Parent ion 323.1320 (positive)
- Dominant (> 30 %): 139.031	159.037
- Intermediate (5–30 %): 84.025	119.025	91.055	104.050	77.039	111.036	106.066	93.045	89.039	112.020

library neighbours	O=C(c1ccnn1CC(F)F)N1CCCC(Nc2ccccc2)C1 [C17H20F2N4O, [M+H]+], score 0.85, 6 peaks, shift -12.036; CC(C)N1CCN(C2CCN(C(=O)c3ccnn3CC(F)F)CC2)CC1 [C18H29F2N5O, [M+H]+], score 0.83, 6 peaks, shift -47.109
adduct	[M+H]+
formula	C15H16F2N4O2
fragments	159.037 C6H5F2N2O+, 91.055 C7H7+, 77.039 C6H5+
name	1-(2,2-difluoroethyl)-N-[2-methyl-5-(methylcarbamoyl)phenyl]-1H-pyrazole-5-carboxamide
smiles	CNC(=O)c1ccc(C)c(NC(=O)c2ccnn2CC(F)F)c1
instrument	Bruker timsTOF Pro 2
collision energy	60 eV
ccs	177.5
